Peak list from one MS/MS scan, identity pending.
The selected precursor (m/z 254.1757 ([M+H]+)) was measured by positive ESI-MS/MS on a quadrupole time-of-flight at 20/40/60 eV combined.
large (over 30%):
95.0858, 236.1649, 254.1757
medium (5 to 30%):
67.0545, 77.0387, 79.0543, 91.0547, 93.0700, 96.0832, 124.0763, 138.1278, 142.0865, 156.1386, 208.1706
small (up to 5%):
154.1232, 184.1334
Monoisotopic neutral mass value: 253.1678. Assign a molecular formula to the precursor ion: C14H24NO3+. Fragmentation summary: 236.1649 C14H22NO2+, 208.1706 C13H22NO+, 156.1386 C9H18NO+, 142.0865 C7H12NO2+, 138.1278 C9H16N+, 124.0763 C7H10NO+, 95.0858 C7H11+, 67.0545 C5H7+. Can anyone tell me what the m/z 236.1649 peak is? C14H22NO2+. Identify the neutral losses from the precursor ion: H2O (water) to 236.1649. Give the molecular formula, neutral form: C14H23NO3. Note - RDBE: 4. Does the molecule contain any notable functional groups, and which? amide, alcohol, morpholine. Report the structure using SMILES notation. C=CC(C)(O)C(=O)N1CCOC2(CCCCC2)C1.
